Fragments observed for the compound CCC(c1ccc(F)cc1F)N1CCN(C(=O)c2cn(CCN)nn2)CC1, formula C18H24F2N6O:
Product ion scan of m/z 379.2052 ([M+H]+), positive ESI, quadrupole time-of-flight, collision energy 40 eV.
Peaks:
87.0923 10
111.0557 12
127.0358 100
155.0670 6
CCS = 195.4
